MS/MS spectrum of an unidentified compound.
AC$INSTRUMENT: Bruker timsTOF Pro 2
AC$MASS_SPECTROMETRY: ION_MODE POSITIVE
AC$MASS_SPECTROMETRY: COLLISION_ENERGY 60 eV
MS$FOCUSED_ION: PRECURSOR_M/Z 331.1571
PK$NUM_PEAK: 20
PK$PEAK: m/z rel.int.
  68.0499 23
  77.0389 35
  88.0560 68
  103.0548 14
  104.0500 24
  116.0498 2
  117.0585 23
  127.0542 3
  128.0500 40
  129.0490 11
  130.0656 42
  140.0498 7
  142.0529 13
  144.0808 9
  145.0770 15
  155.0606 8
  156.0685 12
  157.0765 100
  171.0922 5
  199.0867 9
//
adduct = [M+H]+
formula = C17H19FN4O2
groups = amide, benzene ring, pyrrolidine, pyrazole
smiles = NC(=O)C1CC(F)CN1C(=O)CCc1cnn(-c2ccccc2)c1
